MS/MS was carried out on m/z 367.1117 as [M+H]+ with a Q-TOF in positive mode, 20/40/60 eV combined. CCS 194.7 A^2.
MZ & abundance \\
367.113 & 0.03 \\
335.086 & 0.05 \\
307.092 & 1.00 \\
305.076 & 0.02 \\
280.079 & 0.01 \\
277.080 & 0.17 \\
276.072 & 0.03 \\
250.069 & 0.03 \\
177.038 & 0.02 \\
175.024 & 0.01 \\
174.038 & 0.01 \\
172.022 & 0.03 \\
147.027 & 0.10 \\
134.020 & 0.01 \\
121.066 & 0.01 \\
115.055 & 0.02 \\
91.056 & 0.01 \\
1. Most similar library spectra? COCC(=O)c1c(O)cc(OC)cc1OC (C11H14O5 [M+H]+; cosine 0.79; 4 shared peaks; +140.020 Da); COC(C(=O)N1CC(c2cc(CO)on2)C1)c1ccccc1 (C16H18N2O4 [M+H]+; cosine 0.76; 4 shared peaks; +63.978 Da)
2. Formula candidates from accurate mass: C20H18N2O3S (+1.7 ppm), C9H19Cl2F3N8 (-4.8 ppm), C9H15F5N6O4 (-8.4 ppm), C15H22ClF2N2O2P (-8.5 ppm); 133 CHNOPSFCl formulas within 10 ppm
3. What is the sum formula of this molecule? C20H18N2O3S
4. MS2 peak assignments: 335.086 C19H15N2O2S+; 307.092 C18H15N2OS+; 277.080 C17H13N2S+; 172.022 C10H6NS+
5. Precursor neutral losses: CH4O (methanol) to 335.086
6. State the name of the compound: N-[4-(1,3-dihydro-2-benzofuran-5-yl)-1,3-thiazol-2-yl]-2-methoxy-2-phenylacetamide
7. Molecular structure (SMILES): COC(C(=O)Nc1nc(-c2ccc3c(c2)COC3)cs1)c1ccccc1
